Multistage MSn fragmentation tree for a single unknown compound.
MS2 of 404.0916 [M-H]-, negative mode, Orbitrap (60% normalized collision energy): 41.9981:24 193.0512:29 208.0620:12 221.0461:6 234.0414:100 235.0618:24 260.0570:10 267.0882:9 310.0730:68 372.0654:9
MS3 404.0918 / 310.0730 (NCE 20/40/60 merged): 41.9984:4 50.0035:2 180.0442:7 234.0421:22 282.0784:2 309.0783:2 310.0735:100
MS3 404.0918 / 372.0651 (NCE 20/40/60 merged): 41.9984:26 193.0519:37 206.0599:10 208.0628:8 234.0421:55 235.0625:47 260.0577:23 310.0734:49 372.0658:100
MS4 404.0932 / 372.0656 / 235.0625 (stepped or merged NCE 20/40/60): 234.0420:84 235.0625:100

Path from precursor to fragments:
C21H15ClN5O2-, minus C3H7ClO gives C18H8N5O-
C21H15ClN5O2-, minus CH4O gives C20H11ClN5O-, minus C7H4ClN gives C13H7N4O-
1. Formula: C21H16ClN5O2
2. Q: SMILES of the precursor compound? c1(C#N)c(NC(=O)c2ccccc2Cl)n(CCOC)c2nc3ccccc3nc12
